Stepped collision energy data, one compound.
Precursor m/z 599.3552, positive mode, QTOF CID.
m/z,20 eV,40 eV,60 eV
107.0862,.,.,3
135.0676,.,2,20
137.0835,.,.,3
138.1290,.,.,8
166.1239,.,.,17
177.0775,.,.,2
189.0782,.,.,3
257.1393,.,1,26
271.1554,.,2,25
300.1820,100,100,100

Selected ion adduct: [2M+H]+. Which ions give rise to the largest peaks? 300.1820 C16H22N5O+, 271.1554 C15H19N4O+, 257.1393 C14H17N4O+, 135.0676 C6H7N4+. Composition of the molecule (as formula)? C16H21N5O. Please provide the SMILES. Cc1cnc(-c2noc(C3CNCC34CCCCC4)n2)nc1.
